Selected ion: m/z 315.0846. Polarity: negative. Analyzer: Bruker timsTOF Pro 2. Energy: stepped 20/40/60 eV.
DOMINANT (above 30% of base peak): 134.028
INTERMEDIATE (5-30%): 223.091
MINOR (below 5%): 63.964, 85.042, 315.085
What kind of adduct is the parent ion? [M-H]-. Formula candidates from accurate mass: C13H20N2O3S2 (+1.1 ppm), C10H16ClF3N4O2 (+1.5 ppm), C12H22ClFO4S (+2.3 ppm); 65 CHNOPSFCl formulas within 10 ppm. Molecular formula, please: C13H20N2O3S2. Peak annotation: 223.091 C11H15N2OS-, 134.028 C4H8NO2S-, 63.964 O2S-. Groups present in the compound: sulfone, urea, thiophene. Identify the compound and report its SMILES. Cc1ccc(CC(C)NC(=O)N2CCS(=O)(=O)CC2)s1.
